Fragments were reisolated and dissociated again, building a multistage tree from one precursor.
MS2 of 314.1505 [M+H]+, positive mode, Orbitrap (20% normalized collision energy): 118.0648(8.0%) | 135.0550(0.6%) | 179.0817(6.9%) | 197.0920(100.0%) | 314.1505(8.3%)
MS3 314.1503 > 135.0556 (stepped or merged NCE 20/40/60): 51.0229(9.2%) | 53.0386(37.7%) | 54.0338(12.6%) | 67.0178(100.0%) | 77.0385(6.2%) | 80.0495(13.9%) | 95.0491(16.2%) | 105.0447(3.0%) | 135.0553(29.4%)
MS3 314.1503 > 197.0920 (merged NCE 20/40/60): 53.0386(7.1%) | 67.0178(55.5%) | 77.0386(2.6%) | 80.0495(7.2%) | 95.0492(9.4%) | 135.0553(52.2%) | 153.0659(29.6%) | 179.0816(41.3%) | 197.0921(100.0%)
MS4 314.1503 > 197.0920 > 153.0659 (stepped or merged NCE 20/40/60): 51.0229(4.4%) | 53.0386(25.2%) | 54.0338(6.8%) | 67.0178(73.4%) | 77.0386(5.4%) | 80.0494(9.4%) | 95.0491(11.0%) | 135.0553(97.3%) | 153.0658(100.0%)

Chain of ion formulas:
C17H20N3O3+ -(C10H13NO2)-> C7H7N2O+
Elemental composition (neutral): C17H19N3O3. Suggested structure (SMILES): CC1Cc2c(C(=O)N3Cc4ccccc4CO3)n[nH]c2C(C)O1.
